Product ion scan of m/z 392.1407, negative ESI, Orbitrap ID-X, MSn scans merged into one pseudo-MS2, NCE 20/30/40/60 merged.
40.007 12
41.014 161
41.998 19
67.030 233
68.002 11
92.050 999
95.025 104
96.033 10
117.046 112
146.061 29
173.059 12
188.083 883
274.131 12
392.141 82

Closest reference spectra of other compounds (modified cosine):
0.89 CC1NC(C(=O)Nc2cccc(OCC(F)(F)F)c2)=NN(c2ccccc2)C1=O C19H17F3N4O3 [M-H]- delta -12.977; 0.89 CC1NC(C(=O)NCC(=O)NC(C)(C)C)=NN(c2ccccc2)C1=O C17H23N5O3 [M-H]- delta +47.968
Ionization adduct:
[M-H]-
Formula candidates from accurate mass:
C17H23N5O4S (+2.3 ppm), C15H25F2N5OS2 (+2.8 ppm), C15H25F5NO3P (-3.2 ppm); 62 CHNOPSFCl formulas within 5 ppm
Write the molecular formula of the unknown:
C17H23N5O4S
Deduce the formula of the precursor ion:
C17H22N5O4S-
functional_groups:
amide; lactam; sulfone; tertiary amine; benzene ring
What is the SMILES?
CC1N=C(C(=O)NCCN2CCS(=O)(=O)CC2)NN(c2ccccc2)C1=O
